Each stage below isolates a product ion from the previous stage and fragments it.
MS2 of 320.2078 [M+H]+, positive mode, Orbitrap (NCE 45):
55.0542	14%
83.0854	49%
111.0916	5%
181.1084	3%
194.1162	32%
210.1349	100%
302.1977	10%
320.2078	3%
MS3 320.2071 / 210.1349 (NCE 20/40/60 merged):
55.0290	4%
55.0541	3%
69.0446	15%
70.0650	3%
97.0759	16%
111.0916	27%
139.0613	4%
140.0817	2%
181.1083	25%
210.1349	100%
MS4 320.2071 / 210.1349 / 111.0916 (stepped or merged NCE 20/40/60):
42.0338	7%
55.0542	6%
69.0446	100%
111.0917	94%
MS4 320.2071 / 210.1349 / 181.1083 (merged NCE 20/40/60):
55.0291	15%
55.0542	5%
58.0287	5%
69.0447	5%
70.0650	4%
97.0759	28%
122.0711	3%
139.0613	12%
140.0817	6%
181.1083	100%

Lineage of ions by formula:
C16H26N5O2+, minus C7H10O gives C9H16N5O+, minus CH3N gives C8H13N4O+
1. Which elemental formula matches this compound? C16H25N5O2
2. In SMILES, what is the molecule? C1CCCN1c1nc(CNC(=O)C2CCCCC2)nc(OC)n1
